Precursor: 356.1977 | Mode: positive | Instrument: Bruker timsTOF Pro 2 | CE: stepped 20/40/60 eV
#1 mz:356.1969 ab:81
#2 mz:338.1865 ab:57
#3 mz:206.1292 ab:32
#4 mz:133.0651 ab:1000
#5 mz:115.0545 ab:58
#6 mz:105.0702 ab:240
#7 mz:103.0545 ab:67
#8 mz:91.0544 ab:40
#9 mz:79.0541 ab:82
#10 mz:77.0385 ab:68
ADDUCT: [M+H]+
FORMULA: C20H25N3O3
NEUTRAL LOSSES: H2O (water) to 338.1865
GROUPS: amide; alcohol; benzene ring
NAME: N-{[(1R,2R,4S)-4-(3-cyclopropyl-1,2,4-oxadiazol-5-yl)-2-hydroxycyclopentyl]methyl}-2-ethylbenzamide
SMILES: C1(c2noc(C3CC(O)C(CNC(=O)c4ccccc4CC)C3)n2)CC1
